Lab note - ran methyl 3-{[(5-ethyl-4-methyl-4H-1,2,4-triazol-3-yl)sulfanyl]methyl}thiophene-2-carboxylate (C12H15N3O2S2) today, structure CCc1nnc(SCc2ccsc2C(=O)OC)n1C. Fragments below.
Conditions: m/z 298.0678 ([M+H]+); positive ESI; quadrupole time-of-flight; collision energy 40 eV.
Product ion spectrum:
- S [over 30%]: 125.006 [C6H5OS+]	155.017 [C7H7O2S+]
- M [5 to 30%]: 97.011 [C5H5S+]
- W [up to 5%]: 127.002	157.013
